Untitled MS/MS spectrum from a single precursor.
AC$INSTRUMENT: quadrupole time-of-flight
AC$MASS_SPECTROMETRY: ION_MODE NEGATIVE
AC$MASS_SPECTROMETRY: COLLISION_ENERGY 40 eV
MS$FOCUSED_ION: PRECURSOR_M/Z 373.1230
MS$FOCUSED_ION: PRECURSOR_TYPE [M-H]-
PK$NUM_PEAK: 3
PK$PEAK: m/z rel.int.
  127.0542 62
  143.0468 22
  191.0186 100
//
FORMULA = C19H22N2O4S
SMILES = c1cccc2ccc(S(=O)(=O)N3CCN(C(C(=O)O)C4CC4)CC3)cc12
